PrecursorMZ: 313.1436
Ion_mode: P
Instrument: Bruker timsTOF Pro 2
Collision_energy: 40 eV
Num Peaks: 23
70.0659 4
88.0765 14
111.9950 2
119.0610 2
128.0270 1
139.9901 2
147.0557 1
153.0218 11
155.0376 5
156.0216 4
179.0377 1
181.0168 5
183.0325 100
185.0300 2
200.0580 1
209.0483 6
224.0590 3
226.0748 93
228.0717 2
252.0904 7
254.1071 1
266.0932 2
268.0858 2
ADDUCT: [M+H]+
FRAGMENTS: 252.0904 C12H15ClN3O+, 226.0748 C10H13ClN3O+, 209.0483 C10H10ClN2O+, 183.0325 C8H8ClN2O+, 181.0168 C8H6ClN2O+, 155.0376 C7H8ClN2+, 153.0218 C7H6ClN2+, 88.0765 C4H10NO+
FORMULA: C14H21ClN4O2
SMILES: CN(C)C(=O)c1cnc(N2CCN(CCO)CC2)c(Cl)c1
